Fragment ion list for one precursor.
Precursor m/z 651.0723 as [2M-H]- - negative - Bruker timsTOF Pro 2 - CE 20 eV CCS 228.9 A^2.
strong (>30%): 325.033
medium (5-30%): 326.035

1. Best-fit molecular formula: C13H14N2O4S2
2. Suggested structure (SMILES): CC(C(=O)O)N(C)S(=O)(=O)c1csc(-c2ccccc2)n1
